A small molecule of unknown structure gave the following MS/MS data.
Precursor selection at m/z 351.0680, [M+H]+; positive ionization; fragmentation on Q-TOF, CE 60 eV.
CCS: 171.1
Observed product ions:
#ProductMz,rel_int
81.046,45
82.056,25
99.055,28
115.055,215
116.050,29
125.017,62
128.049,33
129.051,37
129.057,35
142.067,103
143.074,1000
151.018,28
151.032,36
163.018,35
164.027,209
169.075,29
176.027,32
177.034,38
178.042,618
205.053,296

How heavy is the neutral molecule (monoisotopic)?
350.0604
Report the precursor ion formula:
C15H16ClN4O2S+
Assign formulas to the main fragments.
205.053 C11H10ClN2+, 178.042 C10H9ClN+, 176.027 C10H7ClN+, 164.027 C7H6N3S+, 143.074 C10H9N+, 142.067 C10H8N+, 129.057 C9H7N+, 81.046 C4H5N2+
Annotate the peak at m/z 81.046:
C4H5N2+
Neutral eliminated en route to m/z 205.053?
C4H6N2O2S
Composition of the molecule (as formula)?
C15H15ClN4O2S
Determine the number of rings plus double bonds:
10
Structural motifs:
sulfonamide, benzene ring, indole, pyrazole, aryl chloride
Elucidated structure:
Cn1cc(S(=O)(=O)N2CCn3c(cc4ccc(Cl)cc43)C2)cn1
